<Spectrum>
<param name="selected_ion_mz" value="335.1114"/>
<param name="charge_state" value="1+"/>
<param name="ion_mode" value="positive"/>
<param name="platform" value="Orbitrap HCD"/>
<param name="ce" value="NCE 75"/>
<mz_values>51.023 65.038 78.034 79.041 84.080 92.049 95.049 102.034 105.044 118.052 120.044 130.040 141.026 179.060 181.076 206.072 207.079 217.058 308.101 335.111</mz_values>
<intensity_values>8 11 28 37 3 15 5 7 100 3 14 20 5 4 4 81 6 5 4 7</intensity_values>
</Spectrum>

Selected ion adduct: [M+H]+. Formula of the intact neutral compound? C19H12F2N4. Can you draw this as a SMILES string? Fc1ccc(Nc2nc(-c3ccncc3)nc3ccccc23)cc1F.
